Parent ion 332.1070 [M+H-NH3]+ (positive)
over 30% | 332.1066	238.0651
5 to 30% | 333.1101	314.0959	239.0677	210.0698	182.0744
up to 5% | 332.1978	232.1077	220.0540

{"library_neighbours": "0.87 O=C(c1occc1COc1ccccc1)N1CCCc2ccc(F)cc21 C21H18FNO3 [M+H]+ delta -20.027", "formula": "C16H20N4O3S", "groups": "amide, thioether, benzene ring, pyrazole", "smiles": "Cn1nc(SC)c(C(N)=O)c1NC(=O)CCCOc1ccccc1", "name": "1-methyl-3-(methylsulfanyl)-5-(4-phenoxybutanamido)-1H-pyrazole-4-carboxamide", "instrument": "Bruker timsTOF Pro 2", "collision_energy": "20 eV", "ccs": "174.4"}
